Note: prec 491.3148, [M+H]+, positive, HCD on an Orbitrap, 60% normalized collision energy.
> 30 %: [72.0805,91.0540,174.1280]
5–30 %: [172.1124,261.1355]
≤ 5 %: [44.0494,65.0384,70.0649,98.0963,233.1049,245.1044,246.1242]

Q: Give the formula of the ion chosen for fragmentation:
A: C28H39N6O2+
Q: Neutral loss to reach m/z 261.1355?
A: C15H22N2
Q: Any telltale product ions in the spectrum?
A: 91.0540 = benzyl/tropylium
Q: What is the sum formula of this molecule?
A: C28H38N6O2
Q: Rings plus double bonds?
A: 13
Q: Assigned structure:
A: COc1cc2nc(N3CCCN(C)CC3)nc(NC3CCN(Cc4ccccc4)CC3)c2cc1OC
